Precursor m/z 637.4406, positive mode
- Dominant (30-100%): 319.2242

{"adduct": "[2M+H]+", "formula": "C16H26N6O", "instrument": "Bruker timsTOF Pro 2", "collision_energy": "20 eV", "ccs": "256.0"}
